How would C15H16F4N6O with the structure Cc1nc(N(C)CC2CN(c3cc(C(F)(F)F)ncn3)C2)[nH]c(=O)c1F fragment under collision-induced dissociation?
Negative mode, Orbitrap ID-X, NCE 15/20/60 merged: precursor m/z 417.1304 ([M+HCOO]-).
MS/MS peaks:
strong (>30%): 156.0566 [C9H6N3-] 162.0271 196.0876 371.1230
medium (5-30%): 65.0138 166.0408
weak (<5%): 41.9979 [CNO-] 55.0295 127.0303 [C8H3N2-] 129.0259 154.0410
